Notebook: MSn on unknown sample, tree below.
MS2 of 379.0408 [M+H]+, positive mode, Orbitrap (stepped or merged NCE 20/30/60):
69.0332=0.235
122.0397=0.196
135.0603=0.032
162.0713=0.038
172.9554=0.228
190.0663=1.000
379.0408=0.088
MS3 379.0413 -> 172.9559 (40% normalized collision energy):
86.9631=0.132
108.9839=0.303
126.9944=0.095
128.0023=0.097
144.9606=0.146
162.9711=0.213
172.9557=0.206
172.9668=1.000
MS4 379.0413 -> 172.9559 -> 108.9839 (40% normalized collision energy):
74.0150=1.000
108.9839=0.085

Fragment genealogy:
C18H14Cl2FN2O2+ -(C11H11FN2O)-> C7H3Cl2O+ -(CHClO)-> C6H2Cl+
1. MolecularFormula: C18H13Cl2FN2O2
2. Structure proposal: O=C(NCCc1coc(-c2ccc(F)cc2)n1)c1cccc(Cl)c1Cl
